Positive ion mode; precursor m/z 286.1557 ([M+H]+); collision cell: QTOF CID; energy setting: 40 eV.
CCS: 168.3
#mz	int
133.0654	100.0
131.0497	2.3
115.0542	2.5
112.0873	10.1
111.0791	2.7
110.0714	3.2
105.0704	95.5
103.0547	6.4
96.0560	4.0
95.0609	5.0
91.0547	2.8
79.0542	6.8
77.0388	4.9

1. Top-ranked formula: C16H19N3O2
2. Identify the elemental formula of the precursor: C16H20N3O2+
3. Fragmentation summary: 133.0654 C9H9O+; 112.0873 C5H10N3+; 105.0704 C8H9+; 103.0547 C8H7+; 79.0542 C6H7+
4. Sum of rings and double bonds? 9
5. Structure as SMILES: CCn1cc(NC(=O)CC2CCOc3ccccc32)cn1
